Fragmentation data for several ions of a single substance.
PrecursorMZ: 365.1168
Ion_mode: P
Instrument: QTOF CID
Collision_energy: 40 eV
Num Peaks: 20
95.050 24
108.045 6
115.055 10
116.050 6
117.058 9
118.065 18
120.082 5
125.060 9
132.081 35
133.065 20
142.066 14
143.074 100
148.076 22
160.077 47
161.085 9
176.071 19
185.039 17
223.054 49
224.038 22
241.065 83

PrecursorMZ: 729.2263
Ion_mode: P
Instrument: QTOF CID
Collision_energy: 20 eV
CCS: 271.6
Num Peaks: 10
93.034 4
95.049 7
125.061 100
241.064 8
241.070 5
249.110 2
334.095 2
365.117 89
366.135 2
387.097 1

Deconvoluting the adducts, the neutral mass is 364.1095 from 365.1168 as [M+H]+; 364.1095 from 729.2263 as [2M+H]+.
1. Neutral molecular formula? C17H20N2O5S
2. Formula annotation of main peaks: from the [M+H]+ precursor, 241.065 C10H13N2O3S+, 223.054 C10H11N2O2S+, 160.077 C10H10NO+, 143.074 C10H9N+, 132.081 C9H10N+
3. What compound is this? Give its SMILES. COCC(NS(=O)(=O)c1ccc2c(c1)CCCC(=O)N2)c1ccco1
